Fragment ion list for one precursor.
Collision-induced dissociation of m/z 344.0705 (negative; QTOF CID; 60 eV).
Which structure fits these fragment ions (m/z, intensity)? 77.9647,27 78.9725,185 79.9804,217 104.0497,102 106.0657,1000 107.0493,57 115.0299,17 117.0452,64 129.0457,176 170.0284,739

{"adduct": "[M-H]-", "precursor_ion": "C16H14N3O4S-", "formula": "C16H15N3O4S", "smiles": "c1(S(=O)(=O)NCc2nc3cc(C(=O)O)ccc3[nH]2)ccc(C)cc1"}
